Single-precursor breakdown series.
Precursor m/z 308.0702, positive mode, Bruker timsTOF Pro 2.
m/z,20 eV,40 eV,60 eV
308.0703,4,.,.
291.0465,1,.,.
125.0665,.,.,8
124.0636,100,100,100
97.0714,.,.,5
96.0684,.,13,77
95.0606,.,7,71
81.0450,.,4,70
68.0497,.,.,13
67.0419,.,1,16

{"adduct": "[M+H]+", "fragments": "124.0636 C6H8N2O+; 96.0684 C5H8N2+; 95.0606 C5H7N2+; 81.0450 C4H5N2+; 68.0497 C4H6N+; 67.0419 C4H5N+", "formula": "C13H13N3O4S", "smiles": "Cn1cccc(NS(=O)(=O)c2ccc(C(N)=O)cc2)c1=O", "name": "4-[(1-methyl-2-oxo-1,2-dihydropyridin-3-yl)sulfamoyl]benzamide"}
